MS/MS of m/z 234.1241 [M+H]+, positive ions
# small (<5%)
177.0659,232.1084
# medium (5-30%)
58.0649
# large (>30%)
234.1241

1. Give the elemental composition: C12H15N3O2
2. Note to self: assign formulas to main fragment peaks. 177.0659 C9H9N2O2+; 58.0649 C3H8N+
3. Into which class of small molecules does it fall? Organoheterocyclic compounds > Diazinanes > Piperazines
4. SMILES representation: CN1CCN(c2cccc3[nH]c(=O)oc23)CC1
5. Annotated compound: Pardoprunox
6. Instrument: Orbitrap ID-X
7. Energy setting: 20% (normalized)
